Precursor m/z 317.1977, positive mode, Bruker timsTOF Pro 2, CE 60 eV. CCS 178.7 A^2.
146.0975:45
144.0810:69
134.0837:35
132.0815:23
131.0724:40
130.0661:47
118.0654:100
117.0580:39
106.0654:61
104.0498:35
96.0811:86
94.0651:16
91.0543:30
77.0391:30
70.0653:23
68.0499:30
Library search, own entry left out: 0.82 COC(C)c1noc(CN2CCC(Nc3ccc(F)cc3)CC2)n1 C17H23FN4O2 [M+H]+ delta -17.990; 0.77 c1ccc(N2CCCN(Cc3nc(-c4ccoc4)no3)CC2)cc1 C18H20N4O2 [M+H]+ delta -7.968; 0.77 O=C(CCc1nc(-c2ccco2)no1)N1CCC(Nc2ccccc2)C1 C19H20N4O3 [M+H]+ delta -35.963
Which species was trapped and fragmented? [M+H]+
Candidate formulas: C17H24N4O2 (+1.6 ppm), C15H29N2O3P (-3.7 ppm), C16H29ClN2O2 (-4.2 ppm), C15H23F3N4 (+9.3 ppm); 18 CHNOPSFCl formulas within 10 ppm
Which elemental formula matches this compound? C17H24N4O2
Which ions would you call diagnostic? 77.0391 = phenyl
2D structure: CC(C(=O)NC(=O)NC1CC1)N1CCC(Nc2ccccc2)C1
